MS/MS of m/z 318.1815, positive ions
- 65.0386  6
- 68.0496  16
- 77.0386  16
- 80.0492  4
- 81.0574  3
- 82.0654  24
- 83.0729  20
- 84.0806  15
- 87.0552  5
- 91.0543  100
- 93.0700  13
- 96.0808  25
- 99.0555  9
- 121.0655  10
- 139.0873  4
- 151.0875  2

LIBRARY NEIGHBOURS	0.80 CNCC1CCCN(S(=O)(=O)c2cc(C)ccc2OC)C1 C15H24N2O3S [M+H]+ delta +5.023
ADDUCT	[M+H]+
FORMULA	C17H23N3O3
FRAGMENTS	96.0808 C6H10N+, 91.0543 C7H7+, 83.0729 C5H9N+, 82.0654 C5H8N+, 68.0496 C4H6N+
SMILES	Cc1ccc(OCC(=O)N2CCCC(N3CCNC3=O)C2)cc1
INSTRUMENT	Bruker timsTOF Pro 2
COLLISION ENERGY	60 eV
CCS	171.7
